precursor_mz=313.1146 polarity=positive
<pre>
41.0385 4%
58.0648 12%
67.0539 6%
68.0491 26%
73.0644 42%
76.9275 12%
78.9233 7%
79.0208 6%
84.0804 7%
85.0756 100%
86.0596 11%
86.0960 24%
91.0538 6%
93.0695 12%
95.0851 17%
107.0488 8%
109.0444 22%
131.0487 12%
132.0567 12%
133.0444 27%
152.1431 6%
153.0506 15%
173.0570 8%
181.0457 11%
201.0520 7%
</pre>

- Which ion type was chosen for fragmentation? [M+H]+
- Candidate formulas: C13H20N4OS2 (-1.7 ppm), C14H21N2O2PS (+3.8 ppm), C15H15F3N2O2 (-4.0 ppm); 26 CHNOPSFCl formulas within 5 ppm
- What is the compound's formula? C15H15F3N2O2
- Determine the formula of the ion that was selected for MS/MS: C15H16F3N2O2+
- What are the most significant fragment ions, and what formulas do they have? 153.0506 C9H7F2+, 132.0567 C9H8O+, 86.0960 C5H12N+, 85.0756 C4H9N2+, 68.0491 C4H6N+
- Connectivity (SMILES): N#CCCCNC(=O)C1Cc2ccccc2OC1C(F)(F)F
- Instrument: Orbitrap ID-X
- Collision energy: NCE 60%
